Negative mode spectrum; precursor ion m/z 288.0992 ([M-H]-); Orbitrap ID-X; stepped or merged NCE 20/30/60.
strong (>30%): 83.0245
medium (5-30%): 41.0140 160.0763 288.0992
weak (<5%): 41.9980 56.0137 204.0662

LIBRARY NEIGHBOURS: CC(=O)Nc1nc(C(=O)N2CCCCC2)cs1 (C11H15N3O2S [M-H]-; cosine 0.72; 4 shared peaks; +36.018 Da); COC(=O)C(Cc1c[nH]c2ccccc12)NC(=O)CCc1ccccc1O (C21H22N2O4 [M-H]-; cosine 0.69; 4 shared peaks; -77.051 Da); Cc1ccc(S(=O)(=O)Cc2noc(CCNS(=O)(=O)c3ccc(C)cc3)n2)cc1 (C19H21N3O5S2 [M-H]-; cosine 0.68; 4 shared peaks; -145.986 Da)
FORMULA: C14H15N3O4
FRAGMENTS: 160.0763 C10H10NO-, 83.0245 C3H3N2O-, 41.0140 CHN2-
SMILES: o1nc(C(CC)NC(=O)c2cccc(C(=O)O)c2)nc1C
NAME: 3-{[1-(5-methyl-1,2,4-oxadiazol-3-yl)propyl]carbamoyl}benzoic acid
